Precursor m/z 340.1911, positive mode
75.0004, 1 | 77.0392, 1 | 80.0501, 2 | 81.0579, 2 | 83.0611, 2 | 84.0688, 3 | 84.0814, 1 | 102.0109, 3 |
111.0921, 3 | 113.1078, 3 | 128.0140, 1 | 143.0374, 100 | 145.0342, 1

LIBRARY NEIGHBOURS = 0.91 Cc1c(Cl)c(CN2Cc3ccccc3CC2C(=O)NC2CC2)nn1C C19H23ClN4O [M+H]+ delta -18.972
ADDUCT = [M+H]+
CANDIDATE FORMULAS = C16H26ClN5O (+3.6 ppm), C11H26FN7O2S (-4.3 ppm), C19H22FN5 (-6.2 ppm); 33 CHNOPSFCl formulas within 10 ppm
FORMULA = C16H26ClN5O
FRAGMENTS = 143.0374 C6H8ClN2+
GROUPS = amide, tertiary amine, piperazine, pyrazole, aryl chloride
NAME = 2-{4-[(4-chloro-1,3-dimethyl-1H-pyrazol-5-yl)methyl]piperazin-1-yl}-N-cyclopropylpropanamide
SMILES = Cc1nn(C)c(CN2CCN(C(C)C(=O)NC3CC3)CC2)c1Cl
INSTRUMENT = Bruker timsTOF Pro 2
COLLISION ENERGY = 60 eV
